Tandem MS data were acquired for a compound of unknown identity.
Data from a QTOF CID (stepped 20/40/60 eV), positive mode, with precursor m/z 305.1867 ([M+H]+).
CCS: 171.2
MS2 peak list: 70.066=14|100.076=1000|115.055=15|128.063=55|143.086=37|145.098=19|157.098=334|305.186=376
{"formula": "C17H24N2O3", "smiles": "O=C(CN1CCOCC1)NCC1CCOC1c1ccccc1"}
